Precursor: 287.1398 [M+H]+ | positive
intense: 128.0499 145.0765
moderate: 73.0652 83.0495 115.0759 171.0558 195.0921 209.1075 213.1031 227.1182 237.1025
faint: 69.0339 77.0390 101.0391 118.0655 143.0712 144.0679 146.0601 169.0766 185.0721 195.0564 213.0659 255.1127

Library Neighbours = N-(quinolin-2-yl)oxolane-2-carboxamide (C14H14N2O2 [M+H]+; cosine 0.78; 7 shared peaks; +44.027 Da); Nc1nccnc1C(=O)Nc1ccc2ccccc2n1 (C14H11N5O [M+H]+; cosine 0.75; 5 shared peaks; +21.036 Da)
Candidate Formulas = C16H18N2O3 (+2.7 ppm), C8H22N4O5S (+5.0 ppm), C12H24ClFO4 (-7.7 ppm); 31 CHNOPSFCl formulas within 10 ppm
Formula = C16H18N2O3
Fragments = 145.0765 C9H9N2+, 128.0499 C9H6N+, 73.0652 C4H9O+
Smiles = COC(=O)CC(C)CC(=O)Nc1cc2ccccc2cn1
Name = methyl 4-[(isoquinolin-3-yl)carbamoyl]-3-methylbutanoate
Instrument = Bruker timsTOF Pro 2
Collision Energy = 40 eV
Ccs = 165.8
